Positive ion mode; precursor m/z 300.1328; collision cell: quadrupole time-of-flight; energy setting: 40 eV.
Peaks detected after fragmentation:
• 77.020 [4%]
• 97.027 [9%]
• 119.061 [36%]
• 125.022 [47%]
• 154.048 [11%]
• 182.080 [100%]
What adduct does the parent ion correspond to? [M+H]+
Possible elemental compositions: C11H17F4N3O2 (-0.6 ppm), C14H16F3N3O (+3.3 ppm), C7H13F4N9 (+8.4 ppm); 31 CHNOPSFCl formulas within 10 ppm
What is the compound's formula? C14H16F3N3O
Substructures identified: amide; benzene ring; imidazole; trifluoromethyl
Top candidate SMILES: O=C(CCC(F)(F)F)NCCCn1cnc2ccccc21
